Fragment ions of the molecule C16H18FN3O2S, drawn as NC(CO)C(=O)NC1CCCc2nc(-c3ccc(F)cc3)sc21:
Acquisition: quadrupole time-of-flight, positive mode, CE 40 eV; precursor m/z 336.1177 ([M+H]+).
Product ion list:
tall (30-100%)	232.0608 [C13H11FNS+], 233.0650
medium (5-30%)	221.0558 [C11H10FN2S+], 233.0762, 336.1229
CCS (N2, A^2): 131.9
